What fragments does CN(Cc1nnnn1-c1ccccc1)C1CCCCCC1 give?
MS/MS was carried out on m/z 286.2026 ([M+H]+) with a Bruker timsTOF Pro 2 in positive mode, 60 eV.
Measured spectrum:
strong (>30%): 92.049 97.101 104.050 140.145 147.066
medium (5-30%): 65.037 77.039 91.044 120.065 131.062
Ion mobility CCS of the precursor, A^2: 249.2
